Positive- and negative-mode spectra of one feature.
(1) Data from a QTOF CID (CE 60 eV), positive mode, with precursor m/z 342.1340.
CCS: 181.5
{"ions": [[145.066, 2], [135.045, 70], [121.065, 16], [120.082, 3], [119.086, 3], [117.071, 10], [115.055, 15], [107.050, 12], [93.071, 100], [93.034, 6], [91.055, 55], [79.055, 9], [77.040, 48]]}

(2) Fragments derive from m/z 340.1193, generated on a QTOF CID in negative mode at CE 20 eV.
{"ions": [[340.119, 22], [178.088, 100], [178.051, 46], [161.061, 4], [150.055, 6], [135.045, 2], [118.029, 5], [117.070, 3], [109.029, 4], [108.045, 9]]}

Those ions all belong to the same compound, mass 341.1267 from 342.1340 as [M+H]+, 341.1266 from 340.1193 as [M-H]-.
Best-fit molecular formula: C19H19NO5
Which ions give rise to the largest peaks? from the [M+H]+ precursor, 135.045 C8H7O2+, 121.065 C8H9O+, 93.071 C7H9+, 91.055 C7H7+, 77.040 C6H5+
Any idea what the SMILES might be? OC(=O)CC(NC(=O)C1COc2ccccc2O1)c1cccc(C)c1
